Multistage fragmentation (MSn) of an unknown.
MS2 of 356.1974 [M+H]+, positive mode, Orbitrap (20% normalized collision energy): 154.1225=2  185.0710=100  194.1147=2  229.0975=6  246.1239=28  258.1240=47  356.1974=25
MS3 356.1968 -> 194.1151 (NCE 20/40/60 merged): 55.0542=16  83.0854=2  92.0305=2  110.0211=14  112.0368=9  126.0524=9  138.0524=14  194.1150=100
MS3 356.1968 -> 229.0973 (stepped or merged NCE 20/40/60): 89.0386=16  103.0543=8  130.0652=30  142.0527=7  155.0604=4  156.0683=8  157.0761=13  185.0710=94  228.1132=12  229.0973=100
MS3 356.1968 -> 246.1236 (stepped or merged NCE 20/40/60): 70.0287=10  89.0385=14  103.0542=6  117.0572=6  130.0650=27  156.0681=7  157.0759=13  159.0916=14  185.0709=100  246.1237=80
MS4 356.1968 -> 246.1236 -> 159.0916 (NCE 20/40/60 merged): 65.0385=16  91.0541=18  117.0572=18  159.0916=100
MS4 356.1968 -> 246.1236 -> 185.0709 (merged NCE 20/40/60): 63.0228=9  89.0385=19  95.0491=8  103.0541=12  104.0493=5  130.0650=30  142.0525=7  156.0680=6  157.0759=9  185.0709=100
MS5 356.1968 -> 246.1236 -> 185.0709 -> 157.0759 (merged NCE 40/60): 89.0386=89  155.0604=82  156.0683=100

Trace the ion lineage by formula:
C20H26N3O3+ -(C7H13NO)-> C13H13N2O2+
C20H26N3O3+ -(C7H10O)-> C13H16N3O2+ -(C3H5NO2)-> C10H11N2+
C20H26N3O3+ -(C7H10O)-> C13H16N3O2+ -(C2H7NO)-> C11H9N2O+ -(CO)-> C10H9N2+
- Identify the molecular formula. C20H25N3O3
- Annotation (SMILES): O1CCC2(CC1)CCN(C(=O)c1ccc(-n3cccn3)c(C)c1)CCO2
- Identified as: 10-[3-methyl-4-(1H-pyrazol-1-yl)benzoyl]-3,7-dioxa-10-azaspiro[5.6]dodecane
